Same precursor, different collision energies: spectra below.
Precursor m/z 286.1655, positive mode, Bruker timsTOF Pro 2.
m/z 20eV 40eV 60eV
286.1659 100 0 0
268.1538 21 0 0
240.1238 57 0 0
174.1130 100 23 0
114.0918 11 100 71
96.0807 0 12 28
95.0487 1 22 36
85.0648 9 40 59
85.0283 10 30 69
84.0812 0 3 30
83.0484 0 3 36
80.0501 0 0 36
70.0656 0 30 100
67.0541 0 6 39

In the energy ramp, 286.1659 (C14H24NO5+) starts as the base peak and 70.0656 (C4H8N+) ends as it.
- Precursor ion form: [M+H]+
- Fragmentation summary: 268.1538 C14H22NO4+, 240.1238 C12H18NO4+, 174.1130 C8H16NO3+, 114.0918 C6H12NO+, 96.0807 C6H10N+, 95.0487 C6H7O+, 85.0648 C5H9O+, 85.0283 C4H5O2+
- What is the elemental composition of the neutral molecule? C14H23NO5
- Top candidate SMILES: CCOC1CC1C(=O)N(CCC(=O)O)CC1CCCO1
